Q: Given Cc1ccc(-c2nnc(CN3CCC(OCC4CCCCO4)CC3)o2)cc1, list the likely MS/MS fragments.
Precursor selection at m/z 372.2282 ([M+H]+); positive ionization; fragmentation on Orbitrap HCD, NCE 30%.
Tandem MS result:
m/z 81.070 , 5 = C6H9+ / 96.081 , 11 = C6H10N+ / 98.096 , 6 = C6H12N+ / 99.080 , 14 = C6H11O+ / 112.112 , 6 = C7H14N+ / 169.122 , 11 = C10H17O2+ / 212.165 , 100 = C12H22NO2+.
